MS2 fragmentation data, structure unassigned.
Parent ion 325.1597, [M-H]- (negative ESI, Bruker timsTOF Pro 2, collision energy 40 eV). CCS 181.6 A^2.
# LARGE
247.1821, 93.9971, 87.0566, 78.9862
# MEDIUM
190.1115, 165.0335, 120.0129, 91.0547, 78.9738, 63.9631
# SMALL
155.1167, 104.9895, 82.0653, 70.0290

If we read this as [M-H]-, the neutral should be 325.1597 + 1.0073 = 326.1670 Da.
38 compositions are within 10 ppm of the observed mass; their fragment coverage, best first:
C16H26N2O3S +1.7 ppm, 100%
C9H23FN8O2S +6.5 ppm, 98%
C13H27FN2O4S -1.8 ppm, 94%
C16H26N2O3S explains the most fragment signal, so it is taken as the formula (+1.7 ppm, 5 rings plus double bonds).
Formulas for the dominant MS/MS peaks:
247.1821 C15H23N2O-, loss of CH2O2S
190.1115 C11H14N2O-, loss of C5H11O2S
120.0129 C3H6NO2S-, loss of C13H19NO
93.9971 CH4NO2S-, loss of C15H21NO
87.0566 C3H7N2O-, loss of C13H18O2S
78.9862 CH3O2S-, loss of C15H22N2O
63.9631 O2S-, loss of C16H25N2O
Assign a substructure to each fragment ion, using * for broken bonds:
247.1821 *NC(C)C(=O)NC(CC(C)C)c1ccccc1C
190.1115 *NC(C)C(=O)NC(*)c1ccccc1C
120.0129 *C(C)NS(C)(=O)=O
93.9971 *NS(C)(=O)=O
Output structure Cc1ccccc1C(CC(C)C)NC(=O)C(C)NS(C)(=O)=O, formula C16H26N2O3S.
